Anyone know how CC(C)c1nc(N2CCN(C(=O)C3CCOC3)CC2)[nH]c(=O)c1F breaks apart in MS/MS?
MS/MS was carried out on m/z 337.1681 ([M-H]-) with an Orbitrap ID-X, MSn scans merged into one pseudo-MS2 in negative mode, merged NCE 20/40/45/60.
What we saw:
strong: 41.9983 [CNO-] 67.0301 170.0736 [C7H9FN3O-] 196.0890 [C9H11FN3O-] 222.1046 [C11H13FN3O-] 337.1680 [C16H22FN4O3-]. medium: 41.0144 84.0453 [C4H6NO-] 93.0458 [C5H5N2-] 114.0558 [C5H8NO2-] 127.0678 [C6H8FN2-] 153.0469 [C7H6FN2O-] 169.0785 [C8H10FN2O-] 194.0734 [C9H9FN3O-] 206.0734 [C10H9FN3O-] 239.1312 [C11H16FN4O-]. weak: 40.0191 [C2H2N-] 58.0098 154.0550 [C7H7FN2O-] 180.0578 [C8H7FN3O-].
